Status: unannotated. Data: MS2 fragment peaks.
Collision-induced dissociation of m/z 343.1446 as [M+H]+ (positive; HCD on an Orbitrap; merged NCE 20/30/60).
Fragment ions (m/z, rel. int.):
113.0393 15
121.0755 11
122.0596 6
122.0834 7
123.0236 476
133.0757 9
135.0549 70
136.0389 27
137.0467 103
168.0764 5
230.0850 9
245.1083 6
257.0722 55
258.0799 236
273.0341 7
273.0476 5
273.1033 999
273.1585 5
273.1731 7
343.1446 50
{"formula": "C19H19FN2O3", "smiles": "C1(=O)N(C)c2ccc(NC(=O)c3cccc(F)c3)cc2OCC1(C)C"}
